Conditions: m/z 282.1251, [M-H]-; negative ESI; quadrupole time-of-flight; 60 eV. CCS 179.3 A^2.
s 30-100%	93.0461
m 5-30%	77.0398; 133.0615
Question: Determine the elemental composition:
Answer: C16H17N3O2
Question: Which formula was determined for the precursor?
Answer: C16H16N3O2-
Question: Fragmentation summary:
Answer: 93.0461 C5H5N2-, 77.0398 C6H5-
Question: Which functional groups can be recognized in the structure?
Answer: amide; benzene ring; pyridine
Question: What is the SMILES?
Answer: N(C(=O)CCCNC(=O)c1ccccc1)c1cccnc1
